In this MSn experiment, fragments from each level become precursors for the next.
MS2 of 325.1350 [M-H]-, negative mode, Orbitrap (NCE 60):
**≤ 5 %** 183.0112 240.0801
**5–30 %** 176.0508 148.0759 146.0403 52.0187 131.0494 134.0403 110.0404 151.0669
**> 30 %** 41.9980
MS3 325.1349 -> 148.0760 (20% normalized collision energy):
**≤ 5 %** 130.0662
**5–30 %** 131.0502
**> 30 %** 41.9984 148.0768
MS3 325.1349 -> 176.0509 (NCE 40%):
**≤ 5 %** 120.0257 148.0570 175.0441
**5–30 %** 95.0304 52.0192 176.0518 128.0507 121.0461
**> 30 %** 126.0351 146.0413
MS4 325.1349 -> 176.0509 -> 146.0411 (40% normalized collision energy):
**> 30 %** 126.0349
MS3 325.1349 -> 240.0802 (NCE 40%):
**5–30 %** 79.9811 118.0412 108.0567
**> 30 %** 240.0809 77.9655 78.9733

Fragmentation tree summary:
C19H18FN2O2- -(C10H8FNO)-> C9H10NO-
FORMULA	C19H19FN2O2
SMILES	O=C(CCc1ccccc1)NC1CC(=O)N(c2ccc(F)cc2)C1
NAME	N-[1-(4-fluorophenyl)-5-oxopyrrolidin-3-yl]-3-phenylpropanamide
